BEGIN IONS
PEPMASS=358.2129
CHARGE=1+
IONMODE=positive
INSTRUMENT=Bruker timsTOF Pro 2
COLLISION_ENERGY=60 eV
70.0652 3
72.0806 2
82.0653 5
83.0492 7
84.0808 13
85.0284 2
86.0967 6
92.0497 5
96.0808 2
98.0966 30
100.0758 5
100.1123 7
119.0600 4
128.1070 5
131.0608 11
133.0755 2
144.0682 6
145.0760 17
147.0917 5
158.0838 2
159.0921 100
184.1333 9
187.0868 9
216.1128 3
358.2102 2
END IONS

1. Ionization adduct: [M+H]+
2. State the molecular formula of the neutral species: C20H27N3O3
3. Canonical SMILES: CCc1nc2ccccc2n1CC(=O)N1CC(C)(C)OC2(CCOC2)C1
